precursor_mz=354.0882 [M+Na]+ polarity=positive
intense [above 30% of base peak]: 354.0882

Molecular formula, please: C16H17N3O3S. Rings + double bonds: 10. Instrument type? Orbitrap ID-X. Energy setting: NCE 20%.
